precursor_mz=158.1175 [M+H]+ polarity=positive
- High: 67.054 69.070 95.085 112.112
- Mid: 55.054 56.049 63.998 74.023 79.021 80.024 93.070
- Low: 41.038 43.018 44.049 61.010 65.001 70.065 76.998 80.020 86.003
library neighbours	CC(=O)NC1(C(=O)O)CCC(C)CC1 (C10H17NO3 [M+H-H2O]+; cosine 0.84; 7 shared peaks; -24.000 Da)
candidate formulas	C8H15NO2 (-0.4 ppm)
formula	C8H15NO2
fragments	112.112 C7H14N+, 95.085 C7H11+, 93.070 C7H9+, 74.023 C2H4NO2+, 69.070 C5H9+, 67.054 C5H7+, 56.049 C3H6N+, 55.054 C4H7+
instrument	Orbitrap ID-X
collision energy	NCE 45
